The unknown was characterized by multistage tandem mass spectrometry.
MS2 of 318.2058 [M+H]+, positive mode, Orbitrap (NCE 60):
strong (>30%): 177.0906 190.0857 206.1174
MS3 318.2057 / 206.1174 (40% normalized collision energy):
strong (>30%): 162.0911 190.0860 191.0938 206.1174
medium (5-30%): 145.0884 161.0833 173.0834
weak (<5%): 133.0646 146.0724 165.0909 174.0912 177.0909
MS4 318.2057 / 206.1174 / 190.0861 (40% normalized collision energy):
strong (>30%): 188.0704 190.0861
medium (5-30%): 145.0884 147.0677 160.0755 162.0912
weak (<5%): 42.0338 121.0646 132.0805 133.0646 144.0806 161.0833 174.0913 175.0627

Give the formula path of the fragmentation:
C19H28NO3+, minus C7H12O gives C12H16NO2+, minus CH4 gives C11H12NO2+
Formula	C19H27NO3
Smiles	COc1cc2c(cc1OC)C1C(CC(C)C)C(=O)CCN1CC2
